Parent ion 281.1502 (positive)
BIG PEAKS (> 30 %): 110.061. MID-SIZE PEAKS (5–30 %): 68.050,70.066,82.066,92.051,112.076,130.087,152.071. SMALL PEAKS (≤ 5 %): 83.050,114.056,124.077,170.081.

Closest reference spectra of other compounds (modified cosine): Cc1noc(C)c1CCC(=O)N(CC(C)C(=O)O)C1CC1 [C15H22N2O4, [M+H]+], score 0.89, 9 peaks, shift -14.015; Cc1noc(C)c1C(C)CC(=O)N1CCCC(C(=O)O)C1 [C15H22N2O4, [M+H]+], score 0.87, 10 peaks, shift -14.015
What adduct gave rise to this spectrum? [M+H]+
Based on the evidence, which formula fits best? C14H20N2O4
Major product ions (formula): 112.076 C6H10NO+; 110.061 C6H8NO+; 70.066 C4H8N+
SMILES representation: Cc1noc(C)c1CCC(=O)N(CCC(=O)O)C1CC1
MS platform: Bruker timsTOF Pro 2
Collision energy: 40 eV
CCS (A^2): 158.4
